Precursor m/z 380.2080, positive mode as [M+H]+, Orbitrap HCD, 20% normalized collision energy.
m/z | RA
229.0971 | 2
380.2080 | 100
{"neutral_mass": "379.2008", "candidate_formulas": "C17H30FNO7 (+0.2 ppm), C21H25N5O2 (-0.3 ppm), C16H25F4N5O (+3.2 ppm); 21 CHNOPSFCl formulas within 5 ppm", "formula": "C21H25N5O2", "precursor_ion": "C21H26N5O2+", "groups": "amide, benzene ring, pyridine, imidazole", "smiles": "CN(C)c1cc(CNC(=O)c2ccc3c(c2)[nH]c(=O)n3C2CCCC2)ccn1"}
